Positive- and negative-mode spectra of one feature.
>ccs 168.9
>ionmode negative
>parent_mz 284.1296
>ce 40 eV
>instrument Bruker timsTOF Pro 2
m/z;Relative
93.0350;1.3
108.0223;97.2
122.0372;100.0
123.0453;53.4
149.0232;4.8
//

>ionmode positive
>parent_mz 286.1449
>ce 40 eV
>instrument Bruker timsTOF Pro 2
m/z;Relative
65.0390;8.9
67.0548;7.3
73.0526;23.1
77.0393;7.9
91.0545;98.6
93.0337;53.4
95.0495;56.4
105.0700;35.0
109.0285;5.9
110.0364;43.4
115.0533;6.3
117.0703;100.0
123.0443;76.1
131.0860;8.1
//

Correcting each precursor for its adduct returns 285.1369 from 284.1296 as [M-H]-; 285.1376 from 286.1449 as [M+H]+.
formula: C17H19NO3
fragments: from the [M+H]+ precursor, 123.0443 C7H7O2+; 117.0703 C9H9+; 95.0495 C6H7O+; 93.0337 C6H5O+; 91.0545 C7H7+
smiles: O=C(COc1ccc(O)cc1)NCCCc1ccccc1
